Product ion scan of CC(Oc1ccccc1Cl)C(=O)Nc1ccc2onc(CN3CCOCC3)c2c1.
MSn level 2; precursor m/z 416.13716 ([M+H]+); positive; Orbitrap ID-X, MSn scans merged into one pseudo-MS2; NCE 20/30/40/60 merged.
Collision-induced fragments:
strong (>30%): 100.07542 [C5H10NO+] 416.13672 [C21H23ClN3O4+] 56.04938 [C3H6N+]
medium (5-30%): 70.06498 [C4H8N+] 159.04163 [C8H5N3O+] 41.02600 [C2H3N+] 72.08062 [C4H10N+] 242.11496
weak (<5%): 306.07675 44.04942 [C2H6N+] 42.03380 [C2H4N+]
